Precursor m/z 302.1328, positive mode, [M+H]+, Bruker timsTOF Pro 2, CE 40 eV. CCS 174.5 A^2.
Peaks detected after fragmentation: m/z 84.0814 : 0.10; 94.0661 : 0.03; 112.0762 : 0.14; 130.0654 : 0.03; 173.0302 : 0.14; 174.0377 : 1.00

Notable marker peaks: 84.0814 = tetrahydropyridinium (piperidine type). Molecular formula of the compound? C16H19N3OS. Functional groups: amide, secondary amine, benzene ring, piperidine, thiazole. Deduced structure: O=C(NC(c1ccccc1)c1nccs1)C1CCNCC1. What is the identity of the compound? N-[phenyl(1,3-thiazol-2-yl)methyl]piperidine-4-carboxamide.
